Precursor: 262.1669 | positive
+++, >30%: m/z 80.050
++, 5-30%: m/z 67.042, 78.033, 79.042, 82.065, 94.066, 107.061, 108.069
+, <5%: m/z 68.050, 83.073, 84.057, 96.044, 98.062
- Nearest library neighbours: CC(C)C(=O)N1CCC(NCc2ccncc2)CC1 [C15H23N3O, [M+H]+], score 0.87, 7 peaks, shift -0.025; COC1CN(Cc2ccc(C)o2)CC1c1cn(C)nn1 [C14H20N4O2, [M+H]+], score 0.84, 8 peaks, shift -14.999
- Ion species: [M+H]+
- Which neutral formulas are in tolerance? C13H19N5O (+2.5 ppm), C13H27NS2 (+4.3 ppm), C12H24ClN3O (-4.5 ppm); 7 CHNOPSFCl formulas within 10 ppm
- What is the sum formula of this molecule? C13H19N5O
- Proposed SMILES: COC1CN(Cc2cc[nH]c2)CC1c1cn(C)nn1
- MS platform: Bruker timsTOF Pro 2
- CE: 60 eV
- CCS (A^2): 158.6
